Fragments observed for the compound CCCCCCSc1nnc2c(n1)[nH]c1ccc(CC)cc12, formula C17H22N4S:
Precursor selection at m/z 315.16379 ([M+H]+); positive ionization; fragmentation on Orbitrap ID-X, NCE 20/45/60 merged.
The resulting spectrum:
157.07612 3
158.07127 44
172.08705 11
173.09483 43
231.06994 85 C11H11N4S+
315.16356 100 C17H23N4S+
